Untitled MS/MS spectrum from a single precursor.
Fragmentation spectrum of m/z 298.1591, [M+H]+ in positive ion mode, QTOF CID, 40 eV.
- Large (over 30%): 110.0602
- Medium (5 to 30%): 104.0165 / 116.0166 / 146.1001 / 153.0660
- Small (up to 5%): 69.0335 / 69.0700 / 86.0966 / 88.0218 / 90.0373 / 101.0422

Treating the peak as [M+H]+ leaves a neutral of 298.1591 - 1.0073 = 297.1518 Da.
21 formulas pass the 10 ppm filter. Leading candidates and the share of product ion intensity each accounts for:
C9H18F3N7O -2.3 ppm, 74%
C14H23N3O2S +2.4 ppm, 100%
C19H20FNO -3.6 ppm, 74%
C14H20FN3O3 +9.9 ppm, 78%
The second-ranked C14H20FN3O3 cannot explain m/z 116.0166, whereas C14H23N3O2S assigns it as C4H6NOS+.
The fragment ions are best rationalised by C14H23N3O2S (delta +2.4 ppm, RDBE 5).
Peak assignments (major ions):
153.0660 C7H9N2O2+, loss of C7H15NS
146.1001 C7H16NS+, loss of C7H8N2O2
116.0166 C4H6NOS+, loss of C10H18N2O
110.0602 C6H8NO+, loss of C8H16N2OS
104.0165 C3H6NOS+, loss of C11H18N2O
101.0422 C5H9S+, loss of C9H15N3O2
69.0700 C5H9+, loss of C9H15N3O2S
Final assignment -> N-[(4,5-dimethyl-1,3-oxazol-2-yl)methyl]-2-(propan-2-yl)thiomorpholine-4-carboxamide, C14H23N3O2S, C(=O)(NCc1nc(C)c(C)o1)N1CCSC(C(C)C)C1
Isomers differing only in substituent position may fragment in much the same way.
